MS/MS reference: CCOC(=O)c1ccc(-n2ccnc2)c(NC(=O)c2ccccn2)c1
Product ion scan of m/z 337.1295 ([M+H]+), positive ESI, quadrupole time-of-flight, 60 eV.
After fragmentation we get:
<moz>78.034 80.049 116.050 117.057 131.061 175.051 186.067 218.072 219.079 220.087 230.057 245.082 247.097 263.070 264.077 291.088</moz>
<I>100 26 11 10 16 33 11 14 19 31 64 12 10 10 33 24</I>
<annotation>"C5H4N+" "C5H6N+" "C8H6N+" "C8H7N+" "" "" "C10H8N3O+" "" "" "" "C11H8N3O3+" "C15H9N4+" "C15H11N4+" "" "" "C16H11N4O2+"</annotation>
